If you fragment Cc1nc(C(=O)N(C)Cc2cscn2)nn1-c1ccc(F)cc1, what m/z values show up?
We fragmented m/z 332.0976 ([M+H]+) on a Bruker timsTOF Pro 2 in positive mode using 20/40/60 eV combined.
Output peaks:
70.996  8
83.030  3
95.030  3 (C6H4F+)
98.007  69
135.036  13
204.058  28 (C10H7FN3O+)
217.090  8 (C11H10FN4+)
222.069  2
235.100  43 (C11H12FN4O+)
332.098  100 (C15H15FN5OS+)
Ion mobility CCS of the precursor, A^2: 176.0
